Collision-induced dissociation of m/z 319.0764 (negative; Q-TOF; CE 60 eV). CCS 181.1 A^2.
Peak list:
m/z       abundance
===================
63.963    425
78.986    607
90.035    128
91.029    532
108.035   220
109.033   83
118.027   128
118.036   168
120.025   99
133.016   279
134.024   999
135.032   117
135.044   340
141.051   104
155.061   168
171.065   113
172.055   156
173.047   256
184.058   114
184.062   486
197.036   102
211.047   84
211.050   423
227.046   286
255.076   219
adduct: [M-H]-
neutral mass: 320.0831
formula: C15H16N2O4S
precursor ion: C15H15N2O4S-
fragments: 211.050 C12H7N2O2-, 135.044 C8H7O2-, 134.024 C7H4NO2-, 133.016 C7H3NO2-, 91.029 C5H3N2-, 90.035 C6H4N-, 78.986 CH3O2S-, 63.963 O2S-
smiles: CS(=O)(=O)c1ccc(NCc2ccc3c(c2)OCCO3)cn1
